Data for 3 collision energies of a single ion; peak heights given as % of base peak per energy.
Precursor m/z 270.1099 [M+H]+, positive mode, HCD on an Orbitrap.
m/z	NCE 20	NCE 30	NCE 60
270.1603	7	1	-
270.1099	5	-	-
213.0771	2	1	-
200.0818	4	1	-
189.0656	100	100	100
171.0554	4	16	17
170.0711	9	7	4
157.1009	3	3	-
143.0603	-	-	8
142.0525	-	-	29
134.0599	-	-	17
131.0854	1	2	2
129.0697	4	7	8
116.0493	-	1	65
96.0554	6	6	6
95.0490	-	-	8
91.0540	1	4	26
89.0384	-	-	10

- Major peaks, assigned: 171.0554 C10H7N2O+, 142.0525 C9H6N2+
- Which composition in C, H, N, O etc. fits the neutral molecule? C12H11N7O
- 2D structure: O=C(NCc1nn[nH]n1)c1ccn(-c2ccccc2)n1
